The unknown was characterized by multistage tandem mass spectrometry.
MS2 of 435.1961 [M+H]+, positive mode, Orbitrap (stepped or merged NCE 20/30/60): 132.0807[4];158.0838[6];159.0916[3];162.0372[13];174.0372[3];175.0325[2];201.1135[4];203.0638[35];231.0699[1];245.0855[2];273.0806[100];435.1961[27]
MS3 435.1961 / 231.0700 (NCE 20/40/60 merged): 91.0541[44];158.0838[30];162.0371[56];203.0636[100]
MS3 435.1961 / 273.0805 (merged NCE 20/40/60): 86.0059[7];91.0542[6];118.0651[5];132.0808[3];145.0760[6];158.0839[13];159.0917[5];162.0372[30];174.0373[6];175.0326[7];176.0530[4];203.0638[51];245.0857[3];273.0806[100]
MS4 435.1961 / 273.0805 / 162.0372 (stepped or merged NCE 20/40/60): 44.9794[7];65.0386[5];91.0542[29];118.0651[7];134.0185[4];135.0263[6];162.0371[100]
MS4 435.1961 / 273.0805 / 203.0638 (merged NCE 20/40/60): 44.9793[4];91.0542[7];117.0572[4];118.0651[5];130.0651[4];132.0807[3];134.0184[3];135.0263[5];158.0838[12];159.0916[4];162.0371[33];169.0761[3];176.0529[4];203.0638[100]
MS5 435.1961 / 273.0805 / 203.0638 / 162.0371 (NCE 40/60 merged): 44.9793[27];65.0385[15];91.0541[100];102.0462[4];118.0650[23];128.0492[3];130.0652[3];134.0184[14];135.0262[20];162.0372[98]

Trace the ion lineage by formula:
C23H27N6OS+, minus C12H16N2O gives C11H11N4S+
C23H27N6OS+, minus C10H14N2 gives C13H13N4OS+, minus C2H2N2O gives C11H11N2S+, minus C2H3N gives C9H8NS+
Molecular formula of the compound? C23H26N6OS
Propose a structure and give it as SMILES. Cc1ccc(N2CCn3c(SCC(=O)N4CCN(c5ccccc5)CC4)nnc32)cc1
